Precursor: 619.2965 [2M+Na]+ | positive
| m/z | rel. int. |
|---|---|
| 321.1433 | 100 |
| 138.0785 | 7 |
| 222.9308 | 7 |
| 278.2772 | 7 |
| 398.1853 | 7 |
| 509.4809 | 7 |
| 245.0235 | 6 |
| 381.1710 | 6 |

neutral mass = 298.1542
formula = C15H18N6O
smiles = CC#CCNC(=O)C1CCN(c2ccc3nncn3n2)CC1
instrument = Bruker timsTOF Pro 2
collision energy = 20 eV
ccs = 226.0
